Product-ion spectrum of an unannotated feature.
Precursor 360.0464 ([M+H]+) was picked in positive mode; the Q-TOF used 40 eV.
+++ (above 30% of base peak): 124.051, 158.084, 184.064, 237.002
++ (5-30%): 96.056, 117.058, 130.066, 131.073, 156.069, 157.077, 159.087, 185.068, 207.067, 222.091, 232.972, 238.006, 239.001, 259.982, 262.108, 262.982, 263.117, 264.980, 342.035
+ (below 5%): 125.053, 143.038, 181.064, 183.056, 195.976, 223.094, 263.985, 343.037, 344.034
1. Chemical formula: C15H14BrN5O
2. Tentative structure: Cc1cc(C(=O)Nc2ccn(C)n2)nn1-c1ccc(Br)cc1
